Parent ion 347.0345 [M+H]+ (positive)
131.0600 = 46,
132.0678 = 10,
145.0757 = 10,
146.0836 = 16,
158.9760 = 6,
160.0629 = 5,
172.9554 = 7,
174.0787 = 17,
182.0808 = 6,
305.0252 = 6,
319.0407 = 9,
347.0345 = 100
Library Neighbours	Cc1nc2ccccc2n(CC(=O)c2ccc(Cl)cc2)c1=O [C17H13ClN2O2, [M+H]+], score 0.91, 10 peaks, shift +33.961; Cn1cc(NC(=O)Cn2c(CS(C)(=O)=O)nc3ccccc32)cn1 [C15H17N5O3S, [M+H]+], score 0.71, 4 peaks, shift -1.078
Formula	C17H12Cl2N2O2
Smiles	Cc1nc2ccccc2nc1OCC(=O)c1ccc(Cl)c(Cl)c1
Instrument	Orbitrap ID-X
Collision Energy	merged NCE 20/45/60
